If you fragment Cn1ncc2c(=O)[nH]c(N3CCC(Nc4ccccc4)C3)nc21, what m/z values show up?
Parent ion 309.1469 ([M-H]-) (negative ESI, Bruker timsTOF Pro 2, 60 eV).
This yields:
92.0504: 100.0 C6H6N-; 93.0462: 8.1; 121.0511: 3.0 C5H5N4-; 173.0353: 2.2 C7H3N5O-; 178.0726: 6.4 C7H8N5O-; 200.0578: 4.3 C9H6N5O-; 216.0898: 2.3 C10H10N5O-
Ion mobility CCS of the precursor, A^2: 178.7
